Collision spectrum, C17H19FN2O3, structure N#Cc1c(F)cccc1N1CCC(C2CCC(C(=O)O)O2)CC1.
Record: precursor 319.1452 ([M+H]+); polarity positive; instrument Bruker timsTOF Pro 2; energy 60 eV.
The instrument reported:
Intermediate (5–30 %) at m/z 77.0389 / 79.0545 / 91.0543 / 102.0342 / 163.0674 / 185.0643 / 198.0720 / 200.0856.
Dominant (> 30 %) at m/z 122.0404 / 147.0358 / 149.0516 / 186.0718.
Collision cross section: 163.6
